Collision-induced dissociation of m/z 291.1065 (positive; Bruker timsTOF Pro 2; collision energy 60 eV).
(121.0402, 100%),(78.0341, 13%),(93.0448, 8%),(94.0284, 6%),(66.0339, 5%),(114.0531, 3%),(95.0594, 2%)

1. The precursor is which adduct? [M+H]+
2. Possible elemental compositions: C11H13F3N4O2 (+0.6 ppm), C12H18O8 (-3.3 ppm), C14H20F2S2 (+6.1 ppm); 39 CHNOPSFCl formulas within 10 ppm
3. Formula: C11H13F3N4O2
4. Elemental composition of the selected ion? C11H14F3N4O2+
5. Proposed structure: CN(CC(F)(F)F)C(=O)CNC(=O)Nc1cccnc1
